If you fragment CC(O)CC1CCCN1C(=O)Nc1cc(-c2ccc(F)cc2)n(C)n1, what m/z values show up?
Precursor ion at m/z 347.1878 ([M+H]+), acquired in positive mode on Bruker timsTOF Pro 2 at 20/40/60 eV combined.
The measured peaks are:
large	130.123 / 218.073
medium	112.113 / 114.056 / 192.094 / 347.189
small	70.066 / 135.049 / 148.056 / 175.065
